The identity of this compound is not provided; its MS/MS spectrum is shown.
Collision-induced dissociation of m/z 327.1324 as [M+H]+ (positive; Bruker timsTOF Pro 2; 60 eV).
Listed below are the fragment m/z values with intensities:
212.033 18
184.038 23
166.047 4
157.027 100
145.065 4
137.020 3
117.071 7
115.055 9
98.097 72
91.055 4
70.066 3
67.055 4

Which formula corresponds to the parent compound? C16H17F3N2O2. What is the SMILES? CN(C(=O)c1cc2ccc(C(F)(F)F)cc2[nH]1)C1CCCC1O. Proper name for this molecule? N-[(1R,2R)-2-hydroxycyclopentyl]-N-methyl-6-(trifluoromethyl)-1H-indole-2-carboxamide.
